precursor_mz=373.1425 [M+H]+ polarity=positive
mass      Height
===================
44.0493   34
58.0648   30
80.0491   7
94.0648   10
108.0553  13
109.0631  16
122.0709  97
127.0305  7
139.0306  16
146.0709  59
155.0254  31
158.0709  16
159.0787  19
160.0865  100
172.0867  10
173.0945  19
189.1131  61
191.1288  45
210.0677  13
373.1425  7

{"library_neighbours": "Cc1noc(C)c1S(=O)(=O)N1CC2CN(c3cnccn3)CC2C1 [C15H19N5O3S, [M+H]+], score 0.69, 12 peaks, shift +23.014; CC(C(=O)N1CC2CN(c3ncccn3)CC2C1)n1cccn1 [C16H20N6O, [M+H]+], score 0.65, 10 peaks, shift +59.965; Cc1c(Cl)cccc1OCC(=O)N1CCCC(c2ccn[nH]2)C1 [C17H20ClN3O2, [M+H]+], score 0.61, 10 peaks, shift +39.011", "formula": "C19H21ClN4O2", "fragments": "191.1288 C10H15N4+, 189.1131 C10H13N4+, 160.0865 C9H10N3+, 155.0254 C8H8ClO+, 146.0709 C8H8N3+, 122.0709 C6H8N3+, 58.0648 C3H8N+, 44.0493 C2H6N+", "smiles": "Cc1cc(OCC(=O)N2CC3CN(c4ncccn4)CC3C2)ccc1Cl", "name": "2-(4-chloro-3-methylphenoxy)-1-[5-(pyrimidin-2-yl)-octahydropyrrolo[3,4-c]pyrrol-2-yl]ethan-1-one", "instrument": "Orbitrap ID-X", "collision_energy": "NCE 45"}
